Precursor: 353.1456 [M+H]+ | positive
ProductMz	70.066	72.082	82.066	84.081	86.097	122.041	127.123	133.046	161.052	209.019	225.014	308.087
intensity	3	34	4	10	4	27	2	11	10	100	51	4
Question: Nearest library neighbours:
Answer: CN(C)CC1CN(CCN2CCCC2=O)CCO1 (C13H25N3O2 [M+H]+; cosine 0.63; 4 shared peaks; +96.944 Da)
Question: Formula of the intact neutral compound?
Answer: C16H21FN4O2S
Question: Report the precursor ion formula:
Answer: C16H22FN4O2S+
Question: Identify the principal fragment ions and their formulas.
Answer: 225.014 C9H6FN2O2S+; 209.019 C9H6FN2OS+; 72.082 C4H10N+
Question: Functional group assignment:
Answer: tertiary amine; sulfonamide; benzene ring; pyrazole; aryl fluoride
Question: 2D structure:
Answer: CN(C)CCN(C1CC1)S(=O)(=O)c1cnn(-c2ccccc2F)c1
Question: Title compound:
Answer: N-cyclopropyl-N-[2-(dimethylamino)ethyl]-1-(2-fluorophenyl)-1H-pyrazole-4-sulfonamide
Question: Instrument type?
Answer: Bruker timsTOF Pro 2
Question: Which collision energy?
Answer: 40 eV
